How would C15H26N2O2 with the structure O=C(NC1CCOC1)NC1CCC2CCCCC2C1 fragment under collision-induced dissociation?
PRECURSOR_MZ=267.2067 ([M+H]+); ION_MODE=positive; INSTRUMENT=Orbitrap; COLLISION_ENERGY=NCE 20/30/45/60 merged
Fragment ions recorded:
267.2070 993 C15H27N2O2+
131.0813 45 C5H11N2O2+
95.0853 200 C7H11+
88.0754 999 C4H10NO+
81.0696 316 C6H9+
79.0540 30 C6H7+
71.0489 322 C4H7O+
70.0649 97 C4H8N+
67.0540 79 C5H7+
60.0442 186 C2H6NO+
43.0541 50 C3H7+
41.0385 49 C3H5+
